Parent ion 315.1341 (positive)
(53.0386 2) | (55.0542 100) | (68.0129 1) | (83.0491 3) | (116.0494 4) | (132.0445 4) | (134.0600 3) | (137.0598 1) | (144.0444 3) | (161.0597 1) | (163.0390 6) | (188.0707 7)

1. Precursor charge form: [M+H]+
2. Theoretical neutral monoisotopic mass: 314.1267
3. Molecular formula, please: C17H18N2O4
4. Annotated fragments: 188.0707 C11H10NO2+, 116.0494 C8H6N+, 55.0542 C4H7+
5. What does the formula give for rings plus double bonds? 10
6. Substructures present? amide, benzene ring
7. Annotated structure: O=C(NCc1cc(-c2ccc3c(c2)OCCO3)on1)C1CCC1
8. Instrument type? Orbitrap ID-X
9. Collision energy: NCE 60%
